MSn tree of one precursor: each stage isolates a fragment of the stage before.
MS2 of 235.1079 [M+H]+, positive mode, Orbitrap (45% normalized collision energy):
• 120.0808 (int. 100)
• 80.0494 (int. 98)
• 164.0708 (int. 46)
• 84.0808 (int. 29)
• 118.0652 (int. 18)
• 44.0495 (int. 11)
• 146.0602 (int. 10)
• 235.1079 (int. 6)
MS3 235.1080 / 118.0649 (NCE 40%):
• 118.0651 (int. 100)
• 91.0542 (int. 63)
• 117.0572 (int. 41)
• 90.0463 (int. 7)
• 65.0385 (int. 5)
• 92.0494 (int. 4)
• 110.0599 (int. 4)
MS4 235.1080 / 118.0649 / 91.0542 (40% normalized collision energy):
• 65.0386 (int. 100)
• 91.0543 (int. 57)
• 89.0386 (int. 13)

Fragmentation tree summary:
C12H15N2O3+, minus C4H7NO3 gives C8H8N+, minus CHN gives C7H7+
Which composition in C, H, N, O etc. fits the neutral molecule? C12H14N2O3
Annotation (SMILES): CCN1C(=O)CC(C(=O)O)C1c1cccnc1
